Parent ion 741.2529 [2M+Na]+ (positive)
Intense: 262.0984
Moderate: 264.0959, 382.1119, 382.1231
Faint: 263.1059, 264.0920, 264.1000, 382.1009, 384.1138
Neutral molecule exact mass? 359.1304. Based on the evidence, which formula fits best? C18H21N3O3S. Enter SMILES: Cc1csc(C(C)NC(=O)C2CCCN2C(=O)c2ccccc2O)n1. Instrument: Bruker timsTOF Pro 2. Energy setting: 60 eV. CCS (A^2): 257.1.
